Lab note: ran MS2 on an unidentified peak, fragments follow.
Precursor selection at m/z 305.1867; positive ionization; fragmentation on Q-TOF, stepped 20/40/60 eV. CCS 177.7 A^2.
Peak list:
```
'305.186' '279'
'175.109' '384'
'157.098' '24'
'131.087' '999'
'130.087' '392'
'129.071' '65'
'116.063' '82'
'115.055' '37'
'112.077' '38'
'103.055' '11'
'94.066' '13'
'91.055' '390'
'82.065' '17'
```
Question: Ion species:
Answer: [M+H]+
Question: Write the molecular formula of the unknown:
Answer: C17H24N2O3
Question: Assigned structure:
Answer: O=C(CN1CC(O)CC1CO)NC1CCCc2ccccc21
